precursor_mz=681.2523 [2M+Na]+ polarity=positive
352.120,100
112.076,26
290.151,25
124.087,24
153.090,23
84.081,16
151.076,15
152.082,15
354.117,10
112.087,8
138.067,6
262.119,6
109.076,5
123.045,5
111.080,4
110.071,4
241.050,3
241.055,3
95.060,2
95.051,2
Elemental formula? C16H19N5OS. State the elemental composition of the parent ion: C32H38N10NaO2S2+. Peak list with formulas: 352.120 C16H19N5NaOS+, 112.076 C6H10NO+, 84.081 C5H10N+. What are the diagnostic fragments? 84.081 = tetrahydropyridinium (piperidine type). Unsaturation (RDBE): 10. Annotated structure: C=CCn1c(SCN2CCCCC2=O)nnc1-c1cccnc1. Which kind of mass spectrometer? Bruker timsTOF Pro 2. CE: 60 eV. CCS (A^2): 256.7.
